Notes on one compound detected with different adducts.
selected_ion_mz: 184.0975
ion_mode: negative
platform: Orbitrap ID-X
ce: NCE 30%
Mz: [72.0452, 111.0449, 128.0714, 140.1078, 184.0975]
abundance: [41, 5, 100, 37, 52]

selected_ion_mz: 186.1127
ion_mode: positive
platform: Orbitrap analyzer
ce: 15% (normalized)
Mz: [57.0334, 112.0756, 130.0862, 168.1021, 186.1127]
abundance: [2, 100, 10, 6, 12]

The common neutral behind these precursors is 185.1048 from 184.0975 as [M-H]-, 185.1054 from 186.1127 as [M+H]+.
1. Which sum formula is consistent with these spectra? C9H15NO3
2. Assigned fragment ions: from the [M-H]- precursor, 140.1078 C8H14NO-; 128.0714 C6H10NO2-; 111.0449 C6H7O2-; 72.0452 C3H6NO-
3. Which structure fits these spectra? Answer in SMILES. CCC(=O)NC1CCC(C(=O)O)C1
